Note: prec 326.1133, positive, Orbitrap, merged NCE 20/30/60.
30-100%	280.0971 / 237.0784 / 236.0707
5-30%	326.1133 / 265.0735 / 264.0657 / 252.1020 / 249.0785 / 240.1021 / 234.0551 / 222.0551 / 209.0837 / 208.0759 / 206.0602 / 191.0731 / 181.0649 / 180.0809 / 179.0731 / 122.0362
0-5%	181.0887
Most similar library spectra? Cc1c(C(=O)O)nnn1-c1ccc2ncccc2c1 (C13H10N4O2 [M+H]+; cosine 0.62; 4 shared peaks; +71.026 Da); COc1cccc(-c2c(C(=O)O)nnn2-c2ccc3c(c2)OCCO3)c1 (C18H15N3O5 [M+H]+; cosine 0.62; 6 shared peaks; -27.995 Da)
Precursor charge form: [M+H]+
Monoisotopic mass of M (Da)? 325.1063
Possible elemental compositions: C9H16F5N3O4 (-0.2 ppm), C17H15N3O4 (-0.7 ppm), C12H15F4N3O3 (+3.3 ppm); 29 CHNOPSFCl formulas within 5 ppm
Which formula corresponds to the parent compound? C17H15N3O4
Major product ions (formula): 122.0362 C7H6O2+
Resolved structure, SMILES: COc1ccc(-n2nnc(C(=O)O)c2-c2ccccc2)cc1OC
